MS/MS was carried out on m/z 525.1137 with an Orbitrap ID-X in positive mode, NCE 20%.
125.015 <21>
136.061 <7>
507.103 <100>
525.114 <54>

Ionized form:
[M+H]+
Calculate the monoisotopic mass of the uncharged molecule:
524.1074
Elemental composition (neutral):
C23H20ClF3N4O5
Calculated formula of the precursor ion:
C23H21ClF3N4O5+
Formula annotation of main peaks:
507.103 C23H19ClF3N4O4+
Neutral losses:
H2O (water) to 507.103
Ontology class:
Imidazopyrimidines / Purines and purine derivatives
Report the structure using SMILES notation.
Cn1c(=O)n(CCCO)c(=O)c2c1nc(Oc1cccc(OC(F)(F)F)c1)n2Cc1ccc(Cl)cc1
